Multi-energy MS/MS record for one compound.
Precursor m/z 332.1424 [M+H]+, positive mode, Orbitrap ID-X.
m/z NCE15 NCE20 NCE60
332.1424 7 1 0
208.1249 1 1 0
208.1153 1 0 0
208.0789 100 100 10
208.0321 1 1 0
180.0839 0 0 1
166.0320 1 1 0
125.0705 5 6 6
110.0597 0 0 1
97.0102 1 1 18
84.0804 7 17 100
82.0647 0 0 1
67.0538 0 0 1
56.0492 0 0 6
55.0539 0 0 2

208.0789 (C11H14NOS+) dominates at low energy and 84.0804 (C5H10N+) at high energy.
Q: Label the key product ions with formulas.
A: 208.0789 C11H14NOS+, 97.0102 C5H5S+, 84.0804 C5H10N+
Q: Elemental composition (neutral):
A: C17H21N3O2S
Q: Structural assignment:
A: Cc1cc(C)nc(OC2CCCN(C(=O)Cc3ccsc3)C2)n1
